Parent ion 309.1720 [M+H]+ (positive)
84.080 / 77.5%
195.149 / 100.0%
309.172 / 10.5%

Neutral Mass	308.1649
Candidate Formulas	C15H21FN4O2 (-0.4 ppm), C14H25FO6 (+3.9 ppm), C18H28S2 (+4.8 ppm); 13 CHNOPSFCl formulas within 5 ppm
Formula	C15H21FN4O2
Precursor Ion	C15H22FN4O2+
Fragments	195.149 C11H19N2O+; 84.080 C5H10N+
Diagnostic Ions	84.080 = tetrahydropyridinium (piperidine type)
Smiles	O=C(NC1CCCC1)N1CCC(Oc2ncc(F)cn2)CC1
Instrument	Orbitrap ID-X
Collision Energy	NCE 15%
